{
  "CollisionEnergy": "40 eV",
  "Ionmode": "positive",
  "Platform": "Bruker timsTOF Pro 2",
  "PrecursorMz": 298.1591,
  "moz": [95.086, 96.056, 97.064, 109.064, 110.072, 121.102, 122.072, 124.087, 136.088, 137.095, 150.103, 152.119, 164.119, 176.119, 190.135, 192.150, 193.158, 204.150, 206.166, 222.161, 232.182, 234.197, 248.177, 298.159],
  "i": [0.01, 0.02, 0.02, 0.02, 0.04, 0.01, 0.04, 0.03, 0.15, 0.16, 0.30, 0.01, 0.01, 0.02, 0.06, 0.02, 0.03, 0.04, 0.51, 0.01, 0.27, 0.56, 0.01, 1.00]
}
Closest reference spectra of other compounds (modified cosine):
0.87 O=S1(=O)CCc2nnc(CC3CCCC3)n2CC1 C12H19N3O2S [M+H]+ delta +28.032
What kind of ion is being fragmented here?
[M+H]+
Chemical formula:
C14H23N3O2S
Propose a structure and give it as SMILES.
O=S1(=O)CCc2nnc(CCC3CCCCC3)n2CC1
